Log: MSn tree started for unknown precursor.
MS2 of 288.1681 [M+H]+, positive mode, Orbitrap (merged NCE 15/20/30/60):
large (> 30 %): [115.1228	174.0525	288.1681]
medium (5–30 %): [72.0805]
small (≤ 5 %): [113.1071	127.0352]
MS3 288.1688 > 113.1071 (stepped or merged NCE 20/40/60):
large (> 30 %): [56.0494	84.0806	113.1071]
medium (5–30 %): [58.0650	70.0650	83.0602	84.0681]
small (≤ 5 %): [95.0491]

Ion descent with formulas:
C14H21F3N3+ -(C8H8F3N)-> C6H13N2+
Which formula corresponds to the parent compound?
C14H20F3N3
Compound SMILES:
CCN1CCN(Cc2ccc(N)cc2C(F)(F)F)CC1
